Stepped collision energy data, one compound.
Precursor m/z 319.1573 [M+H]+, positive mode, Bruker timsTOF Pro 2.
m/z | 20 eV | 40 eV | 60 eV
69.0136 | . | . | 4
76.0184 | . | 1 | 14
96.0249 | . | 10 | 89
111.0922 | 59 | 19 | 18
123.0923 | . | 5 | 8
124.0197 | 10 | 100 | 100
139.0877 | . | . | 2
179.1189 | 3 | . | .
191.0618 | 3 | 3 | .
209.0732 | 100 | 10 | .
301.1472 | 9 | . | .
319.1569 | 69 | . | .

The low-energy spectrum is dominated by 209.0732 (C10H10FN2O2+), the high-energy spectrum by 124.0197 (C6H3FNO+).
1. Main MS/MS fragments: 209.0732 C10H10FN2O2+, 124.0197 C6H3FNO+, 111.0922 C6H11N2+, 96.0249 C5H3FN+, 76.0184 C5H2N+
2. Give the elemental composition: C16H19FN4O2
3. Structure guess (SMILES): Cc1nn(C)c(C)c1C1OCCC1NC(=O)c1ccncc1F
